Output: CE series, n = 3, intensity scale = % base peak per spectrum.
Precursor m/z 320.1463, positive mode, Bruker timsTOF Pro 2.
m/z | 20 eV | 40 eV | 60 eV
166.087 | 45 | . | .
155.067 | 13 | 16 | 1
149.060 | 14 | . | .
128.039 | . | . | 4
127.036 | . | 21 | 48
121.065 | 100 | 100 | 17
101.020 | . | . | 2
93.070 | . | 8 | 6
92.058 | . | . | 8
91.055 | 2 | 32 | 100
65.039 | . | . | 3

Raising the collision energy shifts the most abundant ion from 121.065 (C8H9O+) to 91.055 (C7H7+).
Question: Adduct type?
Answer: [M+H]+
Question: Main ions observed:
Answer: 166.087 C9H12NO2+; 155.067 C9H9F2+; 149.060 C9H9O2+; 121.065 C8H9O+; 91.055 C7H7+
Question: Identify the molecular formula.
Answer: C18H19F2NO2
Question: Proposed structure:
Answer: N(C(=O)Cc1ccccc1OC)C(C)(C)c1ccc(F)c(F)c1
